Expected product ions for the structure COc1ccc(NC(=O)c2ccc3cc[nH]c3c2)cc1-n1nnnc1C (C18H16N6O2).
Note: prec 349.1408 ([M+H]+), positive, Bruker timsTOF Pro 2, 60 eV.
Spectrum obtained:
mz_values = { 89.0396, 116.0502, 144.0455, 147.0799, 163.0737 };
intensity_values = { 157, 999, 321, 25, 27 };
assignment = ["C7H5+", "C8H6N+", "C9H6NO+", "", ""]
Collision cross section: 193.2
